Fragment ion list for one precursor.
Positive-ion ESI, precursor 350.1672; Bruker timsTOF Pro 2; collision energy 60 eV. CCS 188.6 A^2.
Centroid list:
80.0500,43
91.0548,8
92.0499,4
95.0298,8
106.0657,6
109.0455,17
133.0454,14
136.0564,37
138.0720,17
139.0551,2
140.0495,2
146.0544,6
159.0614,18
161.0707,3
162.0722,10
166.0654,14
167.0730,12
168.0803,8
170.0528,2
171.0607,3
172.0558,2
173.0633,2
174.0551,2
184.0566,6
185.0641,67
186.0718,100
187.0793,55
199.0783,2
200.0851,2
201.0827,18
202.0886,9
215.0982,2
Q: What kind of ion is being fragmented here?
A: [M+H]+
Q: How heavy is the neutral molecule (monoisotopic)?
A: 349.1590
Q: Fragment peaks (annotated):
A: 201.0827 C12H10FN2+, 187.0793 C12H10FN+, 186.0718 C12H9FN+, 185.0641 C12H8FN+, 138.0720 C8H9FN+, 136.0564 C8H7FN+, 109.0455 C7H6F+, 80.0500 C5H6N+
Q: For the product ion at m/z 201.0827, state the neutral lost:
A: C9H11NO
Q: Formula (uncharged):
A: C21H20FN3O
Q: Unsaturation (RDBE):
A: 13
Q: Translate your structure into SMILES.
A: c1cc(C(c2cccnc2)N(C)C(=O)Nc2ccccc2C)ccc1F
Q: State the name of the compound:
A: 3-[(4-fluorophenyl)(pyridin-3-yl)methyl]-3-methyl-1-(2-methylphenyl)urea
